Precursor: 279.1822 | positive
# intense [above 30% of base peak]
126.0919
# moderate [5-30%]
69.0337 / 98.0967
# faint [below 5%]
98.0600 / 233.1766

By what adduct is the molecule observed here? [M+H]+. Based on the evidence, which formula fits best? C14H22N4O2. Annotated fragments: 126.0919 C7H12NO+; 98.0967 C6H12N+; 69.0337 C4H5O+. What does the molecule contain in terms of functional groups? amide; lactam; pyrazole. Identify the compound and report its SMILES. c1(C)c(NC(=O)C(CC)N2CCCC2=O)n[nH]c1CC. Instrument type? Bruker timsTOF Pro 2. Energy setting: 40 eV. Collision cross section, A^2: 166.8.
